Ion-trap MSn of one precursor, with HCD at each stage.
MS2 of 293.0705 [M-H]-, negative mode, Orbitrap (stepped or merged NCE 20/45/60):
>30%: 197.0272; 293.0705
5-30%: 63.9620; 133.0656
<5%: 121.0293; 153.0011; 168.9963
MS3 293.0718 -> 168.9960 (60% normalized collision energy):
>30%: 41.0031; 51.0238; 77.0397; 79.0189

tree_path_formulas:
C12H13N4O3S- -(C5H8N4)-> C7H5O3S-
formula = C12H14N4O3S
smiles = n1(C)nncc1NS(=O)(=O)c1ccc2c(c1)CCCO2
